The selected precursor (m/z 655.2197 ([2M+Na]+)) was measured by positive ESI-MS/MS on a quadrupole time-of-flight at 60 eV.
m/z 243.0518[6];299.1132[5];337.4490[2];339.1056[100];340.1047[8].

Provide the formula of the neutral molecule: C13H15F3N4O2.
